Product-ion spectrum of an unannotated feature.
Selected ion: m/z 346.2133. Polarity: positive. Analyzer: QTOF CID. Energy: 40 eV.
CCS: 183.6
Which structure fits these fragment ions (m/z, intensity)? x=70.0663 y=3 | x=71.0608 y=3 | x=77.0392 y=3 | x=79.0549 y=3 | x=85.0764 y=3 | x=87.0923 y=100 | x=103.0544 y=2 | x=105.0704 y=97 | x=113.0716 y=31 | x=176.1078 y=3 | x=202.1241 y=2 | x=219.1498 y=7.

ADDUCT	[M+H]+
FORMULA	C19H27N3O3
SMILES	Cc1ccccc1CC(=O)N1CCN(C(=O)NCC2CCCO2)CC1
